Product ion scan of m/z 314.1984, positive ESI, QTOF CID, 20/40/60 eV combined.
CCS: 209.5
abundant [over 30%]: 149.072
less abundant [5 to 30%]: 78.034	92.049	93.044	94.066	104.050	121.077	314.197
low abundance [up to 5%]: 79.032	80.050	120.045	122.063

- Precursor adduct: [M+H]+
- Top-ranked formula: C17H23N5O
- Which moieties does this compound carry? amide; aniline nitrogen; pyridine; piperidine; pyrazole
- Connectivity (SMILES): Cc1cnn(C2CCCN(C(=O)c3cccnc3N(C)C)C2)c1
